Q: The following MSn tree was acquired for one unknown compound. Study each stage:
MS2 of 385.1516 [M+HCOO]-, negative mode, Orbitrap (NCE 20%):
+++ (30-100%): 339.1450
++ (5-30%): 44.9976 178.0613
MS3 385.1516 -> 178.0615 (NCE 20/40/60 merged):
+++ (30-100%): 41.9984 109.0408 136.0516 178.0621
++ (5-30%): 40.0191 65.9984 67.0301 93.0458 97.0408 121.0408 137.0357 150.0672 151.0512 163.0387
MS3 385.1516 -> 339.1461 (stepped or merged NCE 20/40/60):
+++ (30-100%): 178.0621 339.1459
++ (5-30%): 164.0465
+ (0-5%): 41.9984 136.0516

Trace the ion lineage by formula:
C19H21N4O5- -(C11H13NO3)-> C8H8N3O2-
C19H21N4O5- -(CH2O2)-> C18H19N4O3-
What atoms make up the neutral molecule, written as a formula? C18H20N4O3
Structure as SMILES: Cc1ccc(CCNC(=O)Cn2c(C)nc3onc(C)c3c2=O)cc1
Known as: 2-{3,6-DIMETHYL-4-OXO-4H,5H-[1,2]OXAZOLO[5,4-D]PYRIMIDIN-5-YL}-N-[2-(4-METHYLPHENYL)ETHYL]ACETAMIDE
